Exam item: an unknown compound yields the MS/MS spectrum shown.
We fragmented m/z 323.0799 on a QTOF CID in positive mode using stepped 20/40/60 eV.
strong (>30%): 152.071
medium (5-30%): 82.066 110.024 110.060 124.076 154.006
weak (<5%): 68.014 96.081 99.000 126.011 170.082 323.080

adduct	[M+H]+
formula	C15H15ClN2O4
rdbe	9
smiles	Cc1oc(C(C)C)nc1C(=O)Nc1cc(Cl)cc(C(=O)O)c1
